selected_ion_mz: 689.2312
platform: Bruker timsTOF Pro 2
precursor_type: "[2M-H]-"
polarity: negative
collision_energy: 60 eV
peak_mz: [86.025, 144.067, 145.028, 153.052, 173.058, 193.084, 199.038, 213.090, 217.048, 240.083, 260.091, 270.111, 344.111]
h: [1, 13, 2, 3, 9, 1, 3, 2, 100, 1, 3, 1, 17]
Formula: C16H18F3NO4
Groups: carboxylic acid, amide, benzene ring, morpholine, trifluoromethyl
Smiles: FC(F)(F)c1ccc(CCC(=O)N2CCOC(CC(=O)O)C2)cc1
Name: 2-(4-{3-[4-(trifluoromethyl)phenyl]propanoyl}morpholin-2-yl)acetic acid
